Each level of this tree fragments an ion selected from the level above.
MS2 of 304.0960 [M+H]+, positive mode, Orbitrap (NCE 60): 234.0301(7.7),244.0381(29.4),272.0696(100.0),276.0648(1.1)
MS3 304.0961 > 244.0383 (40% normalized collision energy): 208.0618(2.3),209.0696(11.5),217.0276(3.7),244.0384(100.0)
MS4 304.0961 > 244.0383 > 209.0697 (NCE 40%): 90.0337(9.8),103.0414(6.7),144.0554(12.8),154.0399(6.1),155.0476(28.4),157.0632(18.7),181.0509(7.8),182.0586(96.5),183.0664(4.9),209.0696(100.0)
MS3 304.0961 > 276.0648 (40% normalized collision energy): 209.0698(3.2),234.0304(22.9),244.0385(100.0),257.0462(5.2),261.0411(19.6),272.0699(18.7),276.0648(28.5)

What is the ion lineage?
C14H15ClN5O+ -(C3H8O)-> C11H7ClN5+ -(Cl)-> C11H7N5+
C14H15ClN5O+ -(C2H4)-> C12H11ClN5O+
FORMULA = C14H14ClN5O
SMILES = CCn1cnc2c(Nc3cc(Cl)ccc3OC)ncnc21
